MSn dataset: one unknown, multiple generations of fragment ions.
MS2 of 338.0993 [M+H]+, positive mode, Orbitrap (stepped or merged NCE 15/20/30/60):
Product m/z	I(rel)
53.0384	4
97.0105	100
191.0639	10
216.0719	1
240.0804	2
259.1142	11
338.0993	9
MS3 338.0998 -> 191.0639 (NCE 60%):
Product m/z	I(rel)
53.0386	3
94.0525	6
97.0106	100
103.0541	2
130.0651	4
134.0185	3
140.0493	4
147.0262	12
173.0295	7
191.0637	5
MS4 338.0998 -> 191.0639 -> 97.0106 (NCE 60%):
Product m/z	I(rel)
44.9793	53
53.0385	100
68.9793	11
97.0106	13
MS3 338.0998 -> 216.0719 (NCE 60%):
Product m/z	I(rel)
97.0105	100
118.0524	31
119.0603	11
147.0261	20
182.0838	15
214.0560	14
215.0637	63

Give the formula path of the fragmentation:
C15H20N3O2S2+ -(C5H9NO2S)-> C10H11N2S+ -(C5H6N2)-> C5H5S+
C15H20N3O2S2+ -(C3H8NO2S)-> C12H12N2S+
{"formula": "C15H19N3O2S2", "smiles": "C1CN(Cc2cccs2)CCN1c1ccc(S(C)(=O)=O)cn1"}
